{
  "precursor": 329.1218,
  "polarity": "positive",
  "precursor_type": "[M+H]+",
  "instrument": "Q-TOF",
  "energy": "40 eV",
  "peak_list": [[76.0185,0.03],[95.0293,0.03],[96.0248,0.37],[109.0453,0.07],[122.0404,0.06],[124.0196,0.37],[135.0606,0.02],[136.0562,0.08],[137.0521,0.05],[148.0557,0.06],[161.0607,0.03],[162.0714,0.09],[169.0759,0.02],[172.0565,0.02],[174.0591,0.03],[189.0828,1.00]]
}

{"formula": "C17H14F2N4O", "smiles": "O=C(NCCc1ccn(-c2ccc(F)cc2)n1)c1cncc(F)c1"}
